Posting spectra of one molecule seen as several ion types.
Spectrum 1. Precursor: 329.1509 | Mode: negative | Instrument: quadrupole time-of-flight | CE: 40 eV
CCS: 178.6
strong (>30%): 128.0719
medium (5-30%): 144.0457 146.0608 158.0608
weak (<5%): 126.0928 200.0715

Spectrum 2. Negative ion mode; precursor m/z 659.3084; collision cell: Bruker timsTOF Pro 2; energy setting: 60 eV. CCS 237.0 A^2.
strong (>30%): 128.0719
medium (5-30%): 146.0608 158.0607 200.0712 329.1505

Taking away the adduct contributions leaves 330.1582 from 329.1509 as [M-H]-, 330.1578 from 659.3084 as [2M-H]-.
Based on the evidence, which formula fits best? C18H22N2O4
Fragment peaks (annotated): from the [M-H]- precursor, 158.0608 C10H8NO-, 146.0608 C9H8NO-, 144.0457 C9H6NO-, 128.0719 C6H10NO2-
Structure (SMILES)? c1cccc2c1NC(=O)C(CCC(=O)N1CCCCC1C(=O)O)C2
